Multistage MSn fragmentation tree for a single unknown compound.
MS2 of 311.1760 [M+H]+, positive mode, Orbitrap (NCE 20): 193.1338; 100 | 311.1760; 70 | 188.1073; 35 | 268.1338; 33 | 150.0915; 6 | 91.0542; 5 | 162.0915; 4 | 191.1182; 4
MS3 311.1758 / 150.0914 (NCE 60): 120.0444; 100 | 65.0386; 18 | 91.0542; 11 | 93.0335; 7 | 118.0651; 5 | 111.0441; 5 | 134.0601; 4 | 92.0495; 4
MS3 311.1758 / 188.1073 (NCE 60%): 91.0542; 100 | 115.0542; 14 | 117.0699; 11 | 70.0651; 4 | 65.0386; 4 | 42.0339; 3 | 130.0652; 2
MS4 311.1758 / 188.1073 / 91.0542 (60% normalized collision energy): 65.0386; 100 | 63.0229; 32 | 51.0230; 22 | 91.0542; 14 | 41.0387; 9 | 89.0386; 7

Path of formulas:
C19H23N2O2+, minus C10H11NO gives C9H12NO+
C19H23N2O2+, minus C7H9NO gives C12H14NO+, minus C5H7NO gives C7H7+
FORMULA	C19H22N2O2
SMILES	COc1ccccc1N1CCN(C(=O)Cc2ccccc2)CC1
NAME	PTGR2-IN-1
